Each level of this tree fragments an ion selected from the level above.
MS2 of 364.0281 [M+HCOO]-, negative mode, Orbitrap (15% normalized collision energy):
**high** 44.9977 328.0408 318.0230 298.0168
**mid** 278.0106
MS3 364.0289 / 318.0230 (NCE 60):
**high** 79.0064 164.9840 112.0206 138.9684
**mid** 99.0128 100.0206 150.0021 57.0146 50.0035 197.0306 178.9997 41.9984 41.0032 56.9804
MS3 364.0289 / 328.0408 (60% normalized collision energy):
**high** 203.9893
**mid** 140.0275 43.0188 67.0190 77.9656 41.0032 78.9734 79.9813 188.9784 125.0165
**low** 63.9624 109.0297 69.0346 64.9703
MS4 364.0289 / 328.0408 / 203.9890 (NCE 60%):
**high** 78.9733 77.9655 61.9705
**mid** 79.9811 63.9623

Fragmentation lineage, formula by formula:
C14H13F3NO3S2-, minus CH2O2 gives C13H11F3NOS2-
Formula	C13H12F3NOS2
Smiles	O=C(CCC(F)(F)F)NCc1cc(-c2ccsc2)cs1
Name	N-({[3,3'-bithiophene]-5-yl}methyl)-4,4,4-trifluorobutanamide
